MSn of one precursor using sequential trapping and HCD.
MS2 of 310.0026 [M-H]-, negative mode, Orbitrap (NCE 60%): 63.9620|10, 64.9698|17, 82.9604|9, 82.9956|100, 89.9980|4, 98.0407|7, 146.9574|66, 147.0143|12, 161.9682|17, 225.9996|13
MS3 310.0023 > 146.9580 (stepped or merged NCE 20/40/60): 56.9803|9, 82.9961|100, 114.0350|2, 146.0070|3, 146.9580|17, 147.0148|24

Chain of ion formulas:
C10H10F2NO4S2- -(C6H7F2NO2)-> C4H3O2S2-
formula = C10H11F2NO4S2
smiles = O=C(O)C1CN(S(=O)(=O)c2ccsc2)CCC1(F)F
